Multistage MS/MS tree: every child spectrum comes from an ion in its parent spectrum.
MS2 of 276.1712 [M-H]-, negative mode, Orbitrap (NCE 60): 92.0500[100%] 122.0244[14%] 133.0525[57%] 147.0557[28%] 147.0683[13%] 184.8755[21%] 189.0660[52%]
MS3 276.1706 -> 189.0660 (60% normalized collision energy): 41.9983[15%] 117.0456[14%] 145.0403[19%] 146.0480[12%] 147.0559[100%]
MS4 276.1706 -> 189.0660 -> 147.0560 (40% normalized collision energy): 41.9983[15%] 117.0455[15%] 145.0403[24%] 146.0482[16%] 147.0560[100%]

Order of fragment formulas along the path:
C15H22N3O2- -(C5H13N)-> C10H9N2O2- -(C2H2O)-> C8H7N2O-
What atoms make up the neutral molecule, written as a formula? C15H23N3O2. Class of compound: Benzene and substituted derivatives / Benzoic acids and derivatives. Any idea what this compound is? N-Acetylprocainamide. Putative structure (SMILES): N(CC)(CC)CCNC(=O)c1ccc(NC(C)=O)cc1.
